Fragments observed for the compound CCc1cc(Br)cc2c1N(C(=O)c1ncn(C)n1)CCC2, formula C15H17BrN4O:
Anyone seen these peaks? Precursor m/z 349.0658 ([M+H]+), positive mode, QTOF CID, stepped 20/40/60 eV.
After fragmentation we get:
349.0662 0.35 [C15H18BrN4O+]; 270.1478 0.27 [C15H18N4O+]; 255.1245 0.07 [C14H15N4O+]; 240.0234 0.09; 239.0308 0.14 [C11H14BrN+]
238.0229 0.07 [C11H13BrN+]; 224.0072 0.09 [C10H11BrN+]; 160.1120 0.05 [C11H14N+]; 158.0968 0.08 [C11H12N+]; 144.0814 0.14
132.0812 0.03; 131.0727 0.03; 130.0654 0.04; 110.0354 1.00 [C4H4N3O+]; 83.0240 0.09
